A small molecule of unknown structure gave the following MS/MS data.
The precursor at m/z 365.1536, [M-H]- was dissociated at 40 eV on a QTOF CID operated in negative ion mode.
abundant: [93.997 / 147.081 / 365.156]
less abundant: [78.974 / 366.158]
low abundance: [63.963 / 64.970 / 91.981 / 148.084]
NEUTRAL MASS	366.1613
FRAGMENTS	147.081 C10H11O-; 93.997 CH4NO2S-; 78.974 HNO2S-
FORMULA	C18H26N2O4S
RDBE	7
SMILES	CC1(C)COc2c(C(=O)N3CCC(CNS(C)(=O)=O)CC3)cccc21
